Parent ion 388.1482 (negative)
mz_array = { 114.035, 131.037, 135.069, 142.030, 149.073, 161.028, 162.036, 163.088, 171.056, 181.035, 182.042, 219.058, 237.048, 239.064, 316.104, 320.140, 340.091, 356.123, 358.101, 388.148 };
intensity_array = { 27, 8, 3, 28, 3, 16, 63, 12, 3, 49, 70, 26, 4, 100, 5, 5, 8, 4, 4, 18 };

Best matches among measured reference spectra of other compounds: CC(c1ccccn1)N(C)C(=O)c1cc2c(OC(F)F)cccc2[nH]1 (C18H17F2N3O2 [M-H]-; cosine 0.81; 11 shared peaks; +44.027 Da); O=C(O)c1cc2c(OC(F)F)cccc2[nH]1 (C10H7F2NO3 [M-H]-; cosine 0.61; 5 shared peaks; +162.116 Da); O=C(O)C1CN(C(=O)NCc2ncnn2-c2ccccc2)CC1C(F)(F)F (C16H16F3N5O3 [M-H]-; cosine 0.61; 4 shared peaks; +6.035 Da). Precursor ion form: [M-H]-. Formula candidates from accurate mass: C16H33Cl2NO3S (-0.9 ppm), C20H21F2N3O3 (+1.0 ppm), C10H22F3N9O2S (-3.7 ppm), C16H30Cl2FNO4 (+4.8 ppm); 100 CHNOPSFCl formulas within 10 ppm. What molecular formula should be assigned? C20H21F2N3O3. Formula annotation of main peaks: 239.064 C11H9F2N2O2-; 182.042 C9H6F2NO-; 162.036 C9H5FNO-. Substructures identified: amide, methoxy, benzene ring, pyridine, indole. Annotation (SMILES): COc1c(C)cnc(CN(C)C(=O)c2cc3c(OC(F)F)cccc3[nH]2)c1C. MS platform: Bruker timsTOF Pro 2. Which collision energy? 40 eV. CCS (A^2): 191.6.
